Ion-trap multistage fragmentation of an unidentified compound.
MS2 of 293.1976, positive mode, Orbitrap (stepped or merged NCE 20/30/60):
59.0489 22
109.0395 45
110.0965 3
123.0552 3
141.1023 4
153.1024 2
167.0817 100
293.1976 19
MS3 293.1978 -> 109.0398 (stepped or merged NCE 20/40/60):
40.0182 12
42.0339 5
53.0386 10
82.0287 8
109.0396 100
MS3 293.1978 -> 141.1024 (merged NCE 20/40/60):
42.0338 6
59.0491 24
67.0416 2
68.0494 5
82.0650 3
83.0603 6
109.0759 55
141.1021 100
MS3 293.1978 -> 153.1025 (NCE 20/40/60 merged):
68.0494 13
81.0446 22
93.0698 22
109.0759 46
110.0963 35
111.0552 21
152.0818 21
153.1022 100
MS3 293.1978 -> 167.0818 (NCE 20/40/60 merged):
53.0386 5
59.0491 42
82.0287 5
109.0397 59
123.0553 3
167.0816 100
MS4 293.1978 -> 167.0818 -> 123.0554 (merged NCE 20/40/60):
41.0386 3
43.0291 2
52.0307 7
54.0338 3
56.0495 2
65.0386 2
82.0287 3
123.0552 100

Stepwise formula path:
C15H25N4O2+ -(C10H20N2O)-> C5H5N2O+
C15H25N4O2+ -(C8H12N2O)-> C7H13N2O+
C15H25N4O2+ -(C7H12N2O)-> C8H13N2O+
C15H25N4O2+ -(C7H14N2)-> C8H11N2O2+ -(C2H4O)-> C6H7N2O+
- By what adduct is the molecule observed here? [M+H]+
- Molecular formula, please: C15H24N4O2
- SMILES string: COCCn1ncc(C(=O)N2CC3CCCC3(N)C2)c1C
